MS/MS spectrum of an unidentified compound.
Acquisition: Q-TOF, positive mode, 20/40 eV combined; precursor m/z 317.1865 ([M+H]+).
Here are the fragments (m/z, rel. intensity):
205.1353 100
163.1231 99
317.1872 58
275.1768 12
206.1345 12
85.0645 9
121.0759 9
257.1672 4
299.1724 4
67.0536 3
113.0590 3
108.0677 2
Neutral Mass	316.1787
Precursor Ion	C18H25N2O3+
Fragments	275.1768 C16H23N2O2+; 257.1672 C16H21N2O+; 205.1353 C12H17N2O+; 163.1231 C10H15N2+; 121.0759 C7H9N2+; 113.0590 C6H9O2+; 85.0645 C5H9O+; 67.0536 C5H7+
Neutral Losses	C2H2O (ketene) to 275.1768
Formula	C18H24N2O3
Rdbe	8
Groups	amide, benzene ring
Smiles	CC(=O)N1CC(C)CN(C(=O)C2CCCOC2)c2ccccc21
